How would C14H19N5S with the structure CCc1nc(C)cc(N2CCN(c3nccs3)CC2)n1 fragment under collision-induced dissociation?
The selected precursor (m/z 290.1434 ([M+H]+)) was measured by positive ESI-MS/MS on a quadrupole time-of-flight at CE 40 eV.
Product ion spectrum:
164.119[1.00] = C9H14N3+; 153.048[0.79] = C7H9N2S+; 137.105[0.18]; 127.033[0.11] = C5H7N2S+; 109.077[0.11] = C6H9N2+; 190.134[0.09] = C11H16N3+; 111.002[0.08] = C4H3N2S+; 290.143[0.08] = C14H20N5S+; 100.022[0.07]; 121.077[0.07] = C7H9N2+; 123.092[0.05] = C7H11N2+; 149.095[0.04] = C8H11N3+; 138.025[0.04] = C6H6N2S+; 83.061[0.03] = C4H7N2+; 125.017[0.03] = C5H5N2S+
